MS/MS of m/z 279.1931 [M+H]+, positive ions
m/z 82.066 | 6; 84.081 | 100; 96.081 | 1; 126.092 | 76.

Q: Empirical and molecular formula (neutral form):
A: C13H22N6O
Q: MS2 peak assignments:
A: 126.092 C7H12NO+; 84.081 C5H10N+; 82.066 C5H8N+
Q: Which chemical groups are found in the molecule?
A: amide; tertiary amine; pyrrolidine
Q: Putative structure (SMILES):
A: N(CC1CCCN1Cc1nnnn1C)(C(C)=O)C1CC1
Q: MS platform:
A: Bruker timsTOF Pro 2
Q: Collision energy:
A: 60 eV
Q: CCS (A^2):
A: 159.7
